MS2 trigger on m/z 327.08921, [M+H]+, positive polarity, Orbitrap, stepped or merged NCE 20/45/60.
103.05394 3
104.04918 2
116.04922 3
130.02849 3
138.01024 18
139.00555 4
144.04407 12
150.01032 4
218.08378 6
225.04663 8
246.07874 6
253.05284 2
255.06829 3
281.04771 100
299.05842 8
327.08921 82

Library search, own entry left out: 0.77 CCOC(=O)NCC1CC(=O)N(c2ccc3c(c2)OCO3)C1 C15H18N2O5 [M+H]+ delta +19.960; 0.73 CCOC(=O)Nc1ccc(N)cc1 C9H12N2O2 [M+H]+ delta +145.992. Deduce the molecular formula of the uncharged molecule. C18H15ClN2O2. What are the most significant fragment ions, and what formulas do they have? 299.05842 C16H12ClN2O2+, 281.04771 C16H10ClN2O+, 255.06829 C15H12ClN2+, 246.07874 C16H10N2O+, 218.08378 C15H10N2+. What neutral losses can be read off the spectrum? C2H4 (ethylene) to 299.05842, C2H6O (ethanol) to 281.04771. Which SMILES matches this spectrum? Clc1ccc(-n2cc(C(=O)OCC)c(-c3ccccc3)n2)cc1.
